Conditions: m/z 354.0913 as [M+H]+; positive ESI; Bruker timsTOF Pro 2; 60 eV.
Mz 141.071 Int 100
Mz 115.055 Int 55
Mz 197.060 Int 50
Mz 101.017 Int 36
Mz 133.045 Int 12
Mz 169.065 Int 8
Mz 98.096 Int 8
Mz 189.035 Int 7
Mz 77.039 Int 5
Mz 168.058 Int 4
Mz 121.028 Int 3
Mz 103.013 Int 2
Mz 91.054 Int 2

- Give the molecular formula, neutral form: C18H15N3O3S
- Propose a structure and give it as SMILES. O=C(CNC(=O)c1ccc(Oc2ccccc2)cc1)Nc1nccs1
